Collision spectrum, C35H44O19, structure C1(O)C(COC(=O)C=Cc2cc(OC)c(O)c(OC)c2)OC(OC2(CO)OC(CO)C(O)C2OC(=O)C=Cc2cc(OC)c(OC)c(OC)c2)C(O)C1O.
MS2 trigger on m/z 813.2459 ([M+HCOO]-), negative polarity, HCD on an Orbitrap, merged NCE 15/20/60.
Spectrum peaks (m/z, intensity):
strong (>30%): 149.0235 [C8H5O3-] 164.0470 [C9H8O3-] 190.0261 [C10H6O4-] 205.0496 [C11H9O4-]
medium (5-30%): 175.0028 206.0573 [C11H10O4-] 208.0366 [C10H8O5-] 221.0809 [C12H13O4-] 223.0607 [C11H11O5-] 237.0761 [C12H13O5-] 767.2432
weak (<5%): 529.1605
